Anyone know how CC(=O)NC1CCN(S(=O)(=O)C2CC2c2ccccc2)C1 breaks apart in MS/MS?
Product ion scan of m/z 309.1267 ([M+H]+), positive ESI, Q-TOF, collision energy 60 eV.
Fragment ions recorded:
65.038 / 2
89.039 / 3 [C7H5+]
91.054 / 72 [C7H7+]
115.055 / 100 [C9H7+]
117.070 / 24 [C9H9+]
CCS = 166.8
